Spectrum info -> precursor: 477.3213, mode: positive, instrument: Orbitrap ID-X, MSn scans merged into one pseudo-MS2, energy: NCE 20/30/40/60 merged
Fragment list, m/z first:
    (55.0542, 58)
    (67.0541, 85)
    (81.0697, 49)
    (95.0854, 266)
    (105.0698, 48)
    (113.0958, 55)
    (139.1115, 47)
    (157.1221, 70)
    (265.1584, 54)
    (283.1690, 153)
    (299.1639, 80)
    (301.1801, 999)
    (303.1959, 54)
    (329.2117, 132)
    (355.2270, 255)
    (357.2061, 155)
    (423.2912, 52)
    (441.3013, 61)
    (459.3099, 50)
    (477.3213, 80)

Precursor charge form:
[M+H-H2O]+
State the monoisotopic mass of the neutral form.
494.3244
Elemental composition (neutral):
C28H46O7
Main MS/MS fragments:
357.2061 C22H29O4+, 355.2270 C23H31O3+, 301.1801 C19H25O3+, 283.1690 C19H23O2+, 95.0854 C7H11+
Which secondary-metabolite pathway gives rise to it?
Terpenoids; Steroids; Ecdysteroids
Give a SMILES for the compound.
CC(C)C(C)(O)CC(O)C(C)(O)C1CCC2(O)C3=CC(=O)C4CC(O)C(O)CC4(C)C3CCC12C
Name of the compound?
Panuosterone
